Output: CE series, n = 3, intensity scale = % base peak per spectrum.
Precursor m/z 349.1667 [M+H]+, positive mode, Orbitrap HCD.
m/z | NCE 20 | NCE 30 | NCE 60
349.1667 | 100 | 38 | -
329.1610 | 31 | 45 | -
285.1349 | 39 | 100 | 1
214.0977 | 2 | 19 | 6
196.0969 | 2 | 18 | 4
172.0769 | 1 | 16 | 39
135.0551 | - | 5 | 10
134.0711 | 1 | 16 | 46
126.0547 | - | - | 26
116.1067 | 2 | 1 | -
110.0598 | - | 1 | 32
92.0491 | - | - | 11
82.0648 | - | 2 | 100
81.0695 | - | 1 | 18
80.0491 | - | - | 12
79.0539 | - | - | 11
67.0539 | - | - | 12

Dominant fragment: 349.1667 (C17H22FN4O3+) at low energy, 82.0648 (C5H8N+) at high energy.
FRAGMENTS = 329.1610 C17H21N4O3+, 285.1349 C15H17N4O2+, 214.0977 C12H12N3O+, 172.0769 C8H11FNO2+, 135.0551 C7H7N2O+, 134.0711 C7H8N3+, 126.0547 C6H8NO2+, 110.0598 C6H8NO+
FORMULA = C17H21FN4O3
SMILES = Cc1cccc(-c2noc(CC3CCN(C(=O)OCCF)CC3)n2)n1
